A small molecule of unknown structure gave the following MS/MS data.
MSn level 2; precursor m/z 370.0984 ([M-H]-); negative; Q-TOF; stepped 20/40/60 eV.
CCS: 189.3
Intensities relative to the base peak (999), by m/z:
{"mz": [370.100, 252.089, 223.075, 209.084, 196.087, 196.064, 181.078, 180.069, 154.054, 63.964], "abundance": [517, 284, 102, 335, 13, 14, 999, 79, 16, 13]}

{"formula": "C17H17N5O3S", "smiles": "Cc1c(C(=O)NC2CCS(=O)(=O)C2)nnn1-c1cccc2ncccc12"}
